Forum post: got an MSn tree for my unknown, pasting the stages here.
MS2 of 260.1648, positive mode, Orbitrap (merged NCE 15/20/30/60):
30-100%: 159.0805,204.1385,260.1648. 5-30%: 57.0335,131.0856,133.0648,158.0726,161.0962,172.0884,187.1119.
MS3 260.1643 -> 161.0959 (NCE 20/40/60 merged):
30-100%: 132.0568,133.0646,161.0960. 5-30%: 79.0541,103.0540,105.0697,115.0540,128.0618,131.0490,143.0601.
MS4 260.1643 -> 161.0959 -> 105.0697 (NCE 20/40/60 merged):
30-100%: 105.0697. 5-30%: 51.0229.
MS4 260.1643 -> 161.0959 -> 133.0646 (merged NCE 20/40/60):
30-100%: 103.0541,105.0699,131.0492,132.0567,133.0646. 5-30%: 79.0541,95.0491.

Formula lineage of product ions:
C16H22NO2+ -(C5H9NO)-> C11H13O+ -(C3H4O)-> C8H9+
C16H22NO2+ -(C5H9NO)-> C11H13O+ -(C2H4)-> C9H9O+
State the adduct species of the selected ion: [M+H]+
Elemental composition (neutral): C16H21NO2
Which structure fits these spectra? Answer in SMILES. CCC(=O)NCCC1CCc2ccc3c(c21)CCO3
What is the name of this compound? Ramelteon
